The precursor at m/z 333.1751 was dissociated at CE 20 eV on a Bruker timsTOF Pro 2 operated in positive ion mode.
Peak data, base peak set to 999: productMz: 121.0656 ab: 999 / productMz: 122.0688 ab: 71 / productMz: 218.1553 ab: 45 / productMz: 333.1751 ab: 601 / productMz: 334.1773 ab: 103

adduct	[M+H]+
formula	C17H24N4OS
smiles	COc1ccc(CN2CCC(CNc3nnc(C)s3)CC2)cc1
name	N-({1-[(4-methoxyphenyl)methyl]piperidin-4-yl}methyl)-5-methyl-1,3,4-thiadiazol-2-amine
